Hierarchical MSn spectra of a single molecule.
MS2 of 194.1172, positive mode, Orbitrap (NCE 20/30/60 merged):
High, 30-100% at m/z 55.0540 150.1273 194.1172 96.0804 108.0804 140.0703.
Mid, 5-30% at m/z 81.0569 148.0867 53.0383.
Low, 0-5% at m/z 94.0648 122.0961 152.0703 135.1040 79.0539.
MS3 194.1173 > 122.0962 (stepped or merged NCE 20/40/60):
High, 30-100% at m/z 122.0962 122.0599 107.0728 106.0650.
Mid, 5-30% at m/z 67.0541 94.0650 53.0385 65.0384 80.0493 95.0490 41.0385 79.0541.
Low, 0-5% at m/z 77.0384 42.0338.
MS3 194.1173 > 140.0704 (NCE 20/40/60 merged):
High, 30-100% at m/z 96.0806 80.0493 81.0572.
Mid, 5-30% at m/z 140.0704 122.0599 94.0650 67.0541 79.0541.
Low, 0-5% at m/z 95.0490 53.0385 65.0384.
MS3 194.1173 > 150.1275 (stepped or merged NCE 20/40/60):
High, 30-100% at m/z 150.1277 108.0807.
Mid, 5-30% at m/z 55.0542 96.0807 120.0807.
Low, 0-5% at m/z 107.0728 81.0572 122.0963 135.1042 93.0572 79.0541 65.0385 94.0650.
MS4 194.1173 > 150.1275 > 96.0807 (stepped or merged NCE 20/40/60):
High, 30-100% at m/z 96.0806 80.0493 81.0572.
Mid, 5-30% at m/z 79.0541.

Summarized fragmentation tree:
C11H16NO2+ -(C3H4O2)-> C8H12N+
C11H16NO2+ -(C4H6)-> C7H10NO2+
C11H16NO2+ -(CO2)-> C10H16N+ -(C4H6)-> C6H10N+
Q: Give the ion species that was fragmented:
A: [M+H]+
Q: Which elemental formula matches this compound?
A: C11H15NO2
Q: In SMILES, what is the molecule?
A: C1CC1Cn1c(C)cc(C(=O)O)c1C
